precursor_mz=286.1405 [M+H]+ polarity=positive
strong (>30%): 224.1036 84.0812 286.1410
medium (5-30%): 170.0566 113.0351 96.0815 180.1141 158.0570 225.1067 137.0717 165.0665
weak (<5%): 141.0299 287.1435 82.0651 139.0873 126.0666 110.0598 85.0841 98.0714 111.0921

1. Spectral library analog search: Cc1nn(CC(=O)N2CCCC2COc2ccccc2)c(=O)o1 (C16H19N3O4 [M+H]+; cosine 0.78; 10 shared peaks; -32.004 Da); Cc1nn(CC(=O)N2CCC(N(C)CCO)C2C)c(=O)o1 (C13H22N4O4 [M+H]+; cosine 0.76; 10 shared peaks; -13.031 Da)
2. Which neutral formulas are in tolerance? C12H19N3O5 (+2.6 ppm), C12H20ClN5O (-8.5 ppm), C12H22ClF2NO2 (+8.8 ppm); 23 CHNOPSFCl formulas within 10 ppm
3. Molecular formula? C12H19N3O5
4. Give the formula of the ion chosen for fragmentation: C12H20N3O5+
5. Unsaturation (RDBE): 5
6. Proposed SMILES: Cc1nn(CC(=O)N2CCCC(OCCO)C2)c(=O)o1
7. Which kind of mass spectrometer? Bruker timsTOF Pro 2
8. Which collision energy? 20/40/60 eV combined
9. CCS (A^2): 158.2
